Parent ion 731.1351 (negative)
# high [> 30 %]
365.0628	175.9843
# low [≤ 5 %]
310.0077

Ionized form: [2M-H]-
Which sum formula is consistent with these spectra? C16H18N2O4S2
Exercise: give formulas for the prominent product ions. 175.9843 C5H6NO2S2-
Identify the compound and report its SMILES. O=S(N)(=O)c1cc(C)c(C(=O)Nc2ccc(OCC3CC3)cc2)s1
State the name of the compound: N-[4-(cyclopropylmethoxy)phenyl]-3-methyl-5-sulfamoylthiophene-2-carboxamide
Instrument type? Bruker timsTOF Pro 2
CE: stepped 20/40/60 eV
CCS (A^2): 267.3
